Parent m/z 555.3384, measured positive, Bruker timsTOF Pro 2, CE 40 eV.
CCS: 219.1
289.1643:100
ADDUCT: [2M+Na]+
FORMULA: C13H22N4O2
FRAGMENTS: 289.1643 C13H22N4NaO2+
